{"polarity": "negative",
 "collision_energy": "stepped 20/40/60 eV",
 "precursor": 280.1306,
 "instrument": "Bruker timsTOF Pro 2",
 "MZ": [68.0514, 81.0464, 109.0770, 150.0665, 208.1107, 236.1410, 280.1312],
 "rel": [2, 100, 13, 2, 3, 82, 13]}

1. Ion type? [M-H]-
2. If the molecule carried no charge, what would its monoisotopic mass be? 281.1376
3. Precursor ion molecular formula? C13H18N3O4-
4. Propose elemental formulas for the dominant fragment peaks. 236.1410 C12H18N3O2-; 109.0770 C6H9N2-; 81.0464 C4H5N2-
5. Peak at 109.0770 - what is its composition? C6H9N2-
6. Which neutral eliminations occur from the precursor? CO2 (carbon dioxide) to 236.1410
7. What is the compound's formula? C13H19N3O4
8. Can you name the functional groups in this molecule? carboxylic acid, amide, morpholine, pyrazole
9. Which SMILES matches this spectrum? CCn1nc(C)cc1C(=O)N1CCOCC1CC(=O)O
